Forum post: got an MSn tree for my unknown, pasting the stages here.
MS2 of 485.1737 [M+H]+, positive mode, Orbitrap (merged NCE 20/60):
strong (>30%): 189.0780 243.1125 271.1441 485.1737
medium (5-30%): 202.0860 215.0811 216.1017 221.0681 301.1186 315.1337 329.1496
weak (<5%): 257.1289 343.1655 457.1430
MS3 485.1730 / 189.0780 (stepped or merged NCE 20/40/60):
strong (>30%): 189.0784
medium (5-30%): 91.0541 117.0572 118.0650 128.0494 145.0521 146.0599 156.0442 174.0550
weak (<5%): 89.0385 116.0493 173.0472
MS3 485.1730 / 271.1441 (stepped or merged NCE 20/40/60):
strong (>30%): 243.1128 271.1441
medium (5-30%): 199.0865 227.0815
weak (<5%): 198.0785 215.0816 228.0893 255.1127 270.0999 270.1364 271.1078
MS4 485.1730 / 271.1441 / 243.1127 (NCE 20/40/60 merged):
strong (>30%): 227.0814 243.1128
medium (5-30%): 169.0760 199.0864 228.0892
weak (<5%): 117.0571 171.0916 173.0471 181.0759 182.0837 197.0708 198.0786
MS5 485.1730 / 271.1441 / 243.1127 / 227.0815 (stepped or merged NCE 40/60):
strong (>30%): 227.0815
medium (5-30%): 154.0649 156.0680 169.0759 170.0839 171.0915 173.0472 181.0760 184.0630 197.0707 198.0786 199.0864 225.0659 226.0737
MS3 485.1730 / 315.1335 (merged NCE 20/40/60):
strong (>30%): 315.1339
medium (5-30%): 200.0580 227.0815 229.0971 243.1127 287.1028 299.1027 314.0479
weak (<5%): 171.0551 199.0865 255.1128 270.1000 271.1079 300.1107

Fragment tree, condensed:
C25H29N2O6S+, minus C14H18NO4S gives C11H11NO2+
C25H29N2O6S+, minus C9H10O4S gives C16H19N2O2+, minus C2H4 gives C14H15N2O2+, minus CH4 gives C13H11N2O2+
C25H29N2O6S+, minus C8H10O2S gives C17H19N2O4+
FORMULA: C25H28N2O6S
SMILES: CCOC(=O)C1CCCN(c2c(S(=O)(=O)c3ccccc3)cnc3cc(OC)c(OC)cc23)C1
NAME: ethyl 1-[3-(benzenesulfonyl)-6,7-dimethoxyquinolin-4-yl]piperidine-3-carboxylate
